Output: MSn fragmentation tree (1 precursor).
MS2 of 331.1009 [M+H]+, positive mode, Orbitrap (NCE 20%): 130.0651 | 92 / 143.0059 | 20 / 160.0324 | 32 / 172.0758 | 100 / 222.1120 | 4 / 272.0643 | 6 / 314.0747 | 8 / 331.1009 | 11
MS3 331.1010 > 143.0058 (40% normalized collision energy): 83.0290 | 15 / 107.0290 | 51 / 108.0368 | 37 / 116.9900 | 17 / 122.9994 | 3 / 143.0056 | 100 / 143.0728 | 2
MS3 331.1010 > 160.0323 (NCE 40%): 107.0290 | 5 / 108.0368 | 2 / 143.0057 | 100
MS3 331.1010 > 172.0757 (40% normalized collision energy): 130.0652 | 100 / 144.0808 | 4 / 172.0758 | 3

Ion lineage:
C18H17ClFN2O+ -(C11H12N2O)-> C7H5ClF+
C18H17ClFN2O+ -(C11H9NO)-> C7H8ClFN+
C18H17ClFN2O+ -(C7H7ClFN)-> C11H10NO+
{"formula": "C18H16ClFN2O", "smiles": "O=C(CCc1ccc2[nH]ccc2c1)NCc1ccc(F)c(Cl)c1", "name": "N-[(3-CHLORO-4-FLUOROPHENYL)METHYL]-3-(1H-INDOL-5-YL)PROPANAMIDE"}
